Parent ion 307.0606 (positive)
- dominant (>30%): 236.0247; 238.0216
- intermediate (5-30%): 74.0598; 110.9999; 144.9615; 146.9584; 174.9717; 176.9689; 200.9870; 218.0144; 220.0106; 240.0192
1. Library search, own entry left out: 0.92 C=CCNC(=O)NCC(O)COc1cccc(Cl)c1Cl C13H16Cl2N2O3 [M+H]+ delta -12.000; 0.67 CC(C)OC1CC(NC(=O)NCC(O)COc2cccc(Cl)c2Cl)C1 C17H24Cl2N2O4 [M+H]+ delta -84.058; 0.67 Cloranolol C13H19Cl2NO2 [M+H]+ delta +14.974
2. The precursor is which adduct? [M+H]+
3. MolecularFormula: C12H16Cl2N2O3
4. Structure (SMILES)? CCNC(=O)NCC(O)COc1cccc(Cl)c1Cl
5. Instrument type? Bruker timsTOF Pro 2
6. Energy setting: stepped 20/40/60 eV
7. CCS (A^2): 166.5
